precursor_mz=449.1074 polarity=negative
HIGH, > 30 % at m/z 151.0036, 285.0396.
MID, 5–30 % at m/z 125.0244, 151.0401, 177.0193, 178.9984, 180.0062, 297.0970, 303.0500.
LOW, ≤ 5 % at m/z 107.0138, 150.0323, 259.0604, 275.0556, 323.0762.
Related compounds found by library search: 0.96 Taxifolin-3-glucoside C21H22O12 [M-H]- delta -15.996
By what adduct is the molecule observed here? [M-H]-
Give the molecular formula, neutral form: C21H22O11
Which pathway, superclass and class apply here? Shikimates and Phenylpropanoids; Flavonoids; Dihydroflavonols
Which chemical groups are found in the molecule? ketone, phenol, alcohol, glycoside, benzene ring
Annotation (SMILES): CC1OC(OC2C(=O)c3c(O)cc(O)cc3OC2c2ccc(O)c(O)c2)C(O)C(O)C1O
Compound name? Astilbin
Organisms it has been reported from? Smilax glabra, Vitis vinifera, Hypericum perforatum, Engelhardia roxburghiana and 18 more
MS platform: Orbitrap ID-X
Collision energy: NCE 30
